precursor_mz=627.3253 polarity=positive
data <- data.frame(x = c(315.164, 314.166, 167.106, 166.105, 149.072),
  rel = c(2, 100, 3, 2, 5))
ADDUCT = [2M+H]+
FORMULA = C18H20FN3O
FRAGMENTS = 314.166 C18H21FN3O+
INSTRUMENT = Bruker timsTOF Pro 2
COLLISION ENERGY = 40 eV
CCS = 256.3
